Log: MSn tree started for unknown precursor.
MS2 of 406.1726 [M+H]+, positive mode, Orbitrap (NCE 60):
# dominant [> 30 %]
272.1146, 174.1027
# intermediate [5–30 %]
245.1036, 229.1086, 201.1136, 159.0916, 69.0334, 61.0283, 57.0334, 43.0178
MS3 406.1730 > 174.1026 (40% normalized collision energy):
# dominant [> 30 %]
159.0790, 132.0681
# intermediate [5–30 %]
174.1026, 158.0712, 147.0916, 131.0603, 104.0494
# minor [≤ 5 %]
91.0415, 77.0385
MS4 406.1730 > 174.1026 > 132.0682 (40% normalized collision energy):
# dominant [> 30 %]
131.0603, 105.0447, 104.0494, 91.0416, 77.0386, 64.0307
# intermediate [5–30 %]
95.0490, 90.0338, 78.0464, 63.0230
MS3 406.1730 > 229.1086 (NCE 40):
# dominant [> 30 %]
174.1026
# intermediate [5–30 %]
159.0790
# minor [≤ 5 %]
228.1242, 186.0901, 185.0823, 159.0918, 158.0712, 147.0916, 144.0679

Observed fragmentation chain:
C18H24N5O6+ -(C6H11NO5)-> C12H13N4O+
Q: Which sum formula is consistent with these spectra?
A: C18H23N5O6
Q: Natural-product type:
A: Alkaloids / Pseudoalkaloids
Q: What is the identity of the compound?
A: Roseoflavin
Q: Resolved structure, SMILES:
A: n1c2c(=O)[nH]c(=O)nc-2n(CC(O)C(O)C(O)CO)c2cc(N(C)C)c(C)cc12
Q: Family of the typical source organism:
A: Streptomycetaceae
